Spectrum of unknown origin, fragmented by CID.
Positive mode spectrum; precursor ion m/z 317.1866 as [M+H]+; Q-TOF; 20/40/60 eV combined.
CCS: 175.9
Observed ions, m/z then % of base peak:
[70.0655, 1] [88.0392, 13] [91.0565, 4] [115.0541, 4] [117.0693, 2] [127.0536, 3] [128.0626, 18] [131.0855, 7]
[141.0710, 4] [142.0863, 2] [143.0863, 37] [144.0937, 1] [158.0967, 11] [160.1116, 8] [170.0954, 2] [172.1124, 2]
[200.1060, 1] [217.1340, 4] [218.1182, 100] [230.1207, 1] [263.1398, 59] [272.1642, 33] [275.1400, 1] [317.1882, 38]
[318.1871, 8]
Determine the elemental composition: C18H24N2O3
Molecular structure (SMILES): NC(=O)C1(c2ccccc2)CCN(C(=O)COCC2CC2)CC1
